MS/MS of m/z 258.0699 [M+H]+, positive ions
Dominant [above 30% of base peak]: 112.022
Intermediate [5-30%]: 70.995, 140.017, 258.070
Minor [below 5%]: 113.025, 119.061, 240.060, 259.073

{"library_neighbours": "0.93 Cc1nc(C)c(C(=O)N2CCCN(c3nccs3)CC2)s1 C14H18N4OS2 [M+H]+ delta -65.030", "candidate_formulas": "C13H11N3OS (+1.3 ppm), C11H16NO2PS (-5.1 ppm), C5H10ClF2N7O (+8.9 ppm); 25 CHNOPSFCl formulas within 10 ppm", "formula": "C13H11N3OS", "precursor_ion": "C13H12N3OS+", "smiles": "Cc1nc(CC(=O)Nc2ccc(C#N)cc2)cs1", "instrument": "Bruker timsTOF Pro 2", "collision_energy": "stepped 20/40/60 eV", "ccs": "165.4"}
